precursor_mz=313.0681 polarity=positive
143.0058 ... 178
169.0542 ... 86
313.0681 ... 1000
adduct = [M+H]+
candidate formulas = C13H14ClFN4S (-1.1 ppm), C7H15F3N2O6S (+1.7 ppm), C9H17Cl2F3N2O2 (-3.5 ppm), C12H12F4O5 (-4.0 ppm); 41 CHNOPSFCl formulas within 5 ppm
formula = C13H14ClFN4S
fragments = 169.0542 C6H9N4S+, 143.0058 C7H5ClF+
rdbe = 8
groups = tertiary amine, benzene ring, piperazine, aryl fluoride, aryl chloride
smiles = Fc1cccc(Cl)c1CN1CCN(c2cnsn2)CC1
instrument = Orbitrap ID-X
collision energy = NCE 20%
